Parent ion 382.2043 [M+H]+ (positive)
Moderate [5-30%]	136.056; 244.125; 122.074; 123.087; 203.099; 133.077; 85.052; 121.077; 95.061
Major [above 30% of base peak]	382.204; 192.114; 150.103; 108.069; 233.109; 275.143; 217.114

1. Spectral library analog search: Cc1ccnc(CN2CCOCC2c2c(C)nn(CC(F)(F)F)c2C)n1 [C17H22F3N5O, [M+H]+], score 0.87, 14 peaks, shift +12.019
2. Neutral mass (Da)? 381.1965
3. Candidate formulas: C18H33F2NOS2 (-0.4 ppm), C21H24FN5O (+1.4 ppm), C13H28F5N5S (-4.0 ppm), C18H30F3NO2S (+5.5 ppm), C18H34ClFNO2P (-7.7 ppm); 51 CHNOPSFCl formulas within 10 ppm
4. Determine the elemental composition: C21H24FN5O
5. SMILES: Cc1cc(CN2CCOCC2c2c(C)nn(-c3ccccc3F)c2C)ncn1
6. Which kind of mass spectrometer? Bruker timsTOF Pro 2
7. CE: stepped 20/40/60 eV
8. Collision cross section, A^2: 189.7
